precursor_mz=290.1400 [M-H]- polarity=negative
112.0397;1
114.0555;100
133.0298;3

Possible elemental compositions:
C16H21NO4 (+0.7 ppm), C10H22N5O3P (+4.3 ppm), C12H17N7O2 (+10.0 ppm); 17 CHNOPSFCl formulas within 10 ppm
Elemental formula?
C16H21NO4
Q: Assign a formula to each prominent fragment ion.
114.0555 C5H8NO2-
SMILES:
CC(C)Oc1ccccc1CC(=O)N1CCCC1C(=O)O
Instrument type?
Bruker timsTOF Pro 2
Collision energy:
60 eV
CCS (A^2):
170.5
